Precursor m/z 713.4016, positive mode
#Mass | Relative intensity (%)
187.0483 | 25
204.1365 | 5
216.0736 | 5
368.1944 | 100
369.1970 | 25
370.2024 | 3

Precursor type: [2M+Na]+. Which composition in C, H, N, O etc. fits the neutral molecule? C19H27N3O3. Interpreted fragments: 368.1944 C19H27N3NaO3+, 216.0736 C9H11N3NaO2+, 204.1365 C11H19NNaO+, 187.0483 C8H8N2NaO2+. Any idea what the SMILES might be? COc1ccc(C)nc1NC(=O)N1CC2(CCC2)C1C1CCOCC1. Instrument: Bruker timsTOF Pro 2. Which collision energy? 60 eV. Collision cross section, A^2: 268.3.
